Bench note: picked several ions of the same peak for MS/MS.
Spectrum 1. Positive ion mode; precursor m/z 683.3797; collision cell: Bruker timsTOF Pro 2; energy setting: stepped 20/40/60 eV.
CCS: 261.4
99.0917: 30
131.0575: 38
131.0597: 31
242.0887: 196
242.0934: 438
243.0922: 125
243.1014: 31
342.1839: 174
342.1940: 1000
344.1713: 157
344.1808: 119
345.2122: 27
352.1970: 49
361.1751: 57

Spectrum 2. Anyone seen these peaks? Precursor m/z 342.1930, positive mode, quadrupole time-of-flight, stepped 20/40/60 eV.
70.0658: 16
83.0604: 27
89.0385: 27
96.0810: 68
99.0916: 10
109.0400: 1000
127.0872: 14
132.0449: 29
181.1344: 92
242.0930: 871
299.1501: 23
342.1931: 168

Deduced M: 341.1862 from 683.3797 as [2M+H]+; 341.1857 from 342.1930 as [M+H]+.
formula	C18H23N5O2
fragments	from the [2M+H]+ precursor, 342.1940 C18H24N5O2+, 242.0934 C13H12N3O2+, 131.0597 C8H7N2+
name	1-methyl-N-{[4-(4-methylpiperazine-1-carbonyl)phenyl]methyl}-1H-pyrazole-4-carboxamide
smiles	CN1CCN(C(=O)c2ccc(CNC(=O)c3cnn(C)c3)cc2)CC1
